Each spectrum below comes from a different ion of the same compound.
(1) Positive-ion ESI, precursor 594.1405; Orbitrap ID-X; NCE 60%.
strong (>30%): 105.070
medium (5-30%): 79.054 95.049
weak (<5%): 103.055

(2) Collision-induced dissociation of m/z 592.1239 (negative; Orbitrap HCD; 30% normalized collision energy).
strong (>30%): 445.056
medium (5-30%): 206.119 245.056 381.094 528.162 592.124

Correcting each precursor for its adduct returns 593.1332 from 594.1405 as [M+H]+, 593.1312 from 592.1239 as [M-H]-.
formula	C34H27NO5S2
fragments	from the [M+H]+ precursor, 105.070 C8H9+; 103.055 C8H7+; 95.049 C6H7O+; 79.054 C6H7+
smiles	COc1ccc(C(=O)c2ccccc2-c2ccc3c(c2)S(=O)(=O)Cc2cc(C(=O)NCc4ccc(C)cc4)sc2-3)cc1
